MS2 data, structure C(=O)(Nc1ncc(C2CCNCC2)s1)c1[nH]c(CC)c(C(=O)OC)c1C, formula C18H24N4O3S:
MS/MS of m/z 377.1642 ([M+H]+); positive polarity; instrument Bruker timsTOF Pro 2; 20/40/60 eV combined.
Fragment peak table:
[x=79.0548 y=23; x=82.0657 y=41 C5H8N+; x=96.0811 y=37 C6H10N+; x=106.0656 y=34 C7H8N+; x=108.0813 y=189 C7H10N+; x=134.0606 y=52 C8H8NO+; x=142.0691 y=28; x=162.0554 y=63 C9H8NO2+; x=184.0910 y=999 C8H14N3S+; x=194.0817 y=483 C10H12NO3+; x=210.0700 y=94 C9H12N3OS+; x=377.1650 y=59 C18H25N4O3S+]
Ion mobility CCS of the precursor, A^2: 207.5
